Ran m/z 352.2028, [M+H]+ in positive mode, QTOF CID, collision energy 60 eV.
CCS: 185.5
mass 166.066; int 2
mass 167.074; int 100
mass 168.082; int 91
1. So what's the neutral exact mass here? 351.1947
2. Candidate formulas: C21H25N3O2 (+2.4 ppm), C11H26FN9OS (-2.8 ppm), C10H25N9O5 (-6.7 ppm), C14H30FN5S2 (+8.1 ppm), C18H26F5N (-8.6 ppm); 31 CHNOPSFCl formulas within 10 ppm
3. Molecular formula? C21H25N3O2
4. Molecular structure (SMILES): O=C(CCNC(=O)C1CCCC1)NC(c1ccccc1)c1ccccn1
5. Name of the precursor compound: 3-(cyclopentylformamido)-N-[phenyl(pyridin-2-yl)methyl]propanamide
